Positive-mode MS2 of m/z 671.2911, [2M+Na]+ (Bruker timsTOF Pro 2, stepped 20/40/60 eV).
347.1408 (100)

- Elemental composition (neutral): C16H24N2O3S
- Looking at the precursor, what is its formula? C32H48N4NaO6S2+
- What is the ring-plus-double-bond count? 6
